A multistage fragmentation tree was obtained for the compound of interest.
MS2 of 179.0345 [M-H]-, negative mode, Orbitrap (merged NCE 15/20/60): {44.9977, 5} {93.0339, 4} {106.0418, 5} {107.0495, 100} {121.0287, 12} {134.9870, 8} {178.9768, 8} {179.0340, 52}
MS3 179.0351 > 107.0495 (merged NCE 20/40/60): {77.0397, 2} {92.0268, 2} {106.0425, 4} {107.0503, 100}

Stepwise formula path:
C9H7O4- -(C2O3)-> C7H7O-
Formula: C9H8O4
Class: Benzenoids > Benzene and substituted derivatives
Smiles: O=C(O)C(O)=Cc1ccc(O)cc1
Name: 2-Hydroxy-3-(4-hydroxy-phenyl)-propenoic acid
Reported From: Haliclona cymaeformis, Ceratodictyon spongiosum
